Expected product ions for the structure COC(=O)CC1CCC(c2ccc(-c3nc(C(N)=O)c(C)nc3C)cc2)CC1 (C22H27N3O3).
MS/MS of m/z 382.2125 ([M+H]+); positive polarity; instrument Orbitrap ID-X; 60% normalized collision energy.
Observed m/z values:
strong (>30%): 81.0695 [C6H9+] 95.0852 [C7H11+] 183.0916 [C12H11N2+]
medium (5-30%): 67.0538 [C5H7+] 79.0538 [C6H7+] 105.0695 [C8H9+] 129.0695 [C10H9+] 169.0163 193.1010 195.0321 195.0916 [C13H11N2+] 195.1164
